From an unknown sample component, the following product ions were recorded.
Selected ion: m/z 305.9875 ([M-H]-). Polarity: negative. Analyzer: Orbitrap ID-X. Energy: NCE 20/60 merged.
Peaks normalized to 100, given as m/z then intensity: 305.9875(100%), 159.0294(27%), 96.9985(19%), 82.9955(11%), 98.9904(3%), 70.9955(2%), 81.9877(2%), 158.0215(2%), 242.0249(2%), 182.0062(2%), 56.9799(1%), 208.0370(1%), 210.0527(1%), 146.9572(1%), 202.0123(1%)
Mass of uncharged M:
306.9949
Annotate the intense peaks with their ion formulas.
159.0294 C7H4F3N-
Neutral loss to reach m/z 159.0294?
C4H3O2S2
State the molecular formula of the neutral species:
C11H8F3NO2S2
Rings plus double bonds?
7
Identify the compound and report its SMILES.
O=S(=O)(Nc1cccc(C(F)(F)F)c1)c1cccs1
